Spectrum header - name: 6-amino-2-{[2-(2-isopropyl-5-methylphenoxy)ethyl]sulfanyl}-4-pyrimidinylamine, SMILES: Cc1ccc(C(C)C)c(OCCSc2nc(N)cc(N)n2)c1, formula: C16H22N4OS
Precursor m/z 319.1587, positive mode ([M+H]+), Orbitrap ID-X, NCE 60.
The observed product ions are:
msms = [(169.0543, 594), (152.0276, 108), (126.0119, 117), (103.0323, 999), (93.0445, 125), (84.0554, 219), (67.0289, 623), (44.0494, 140)]
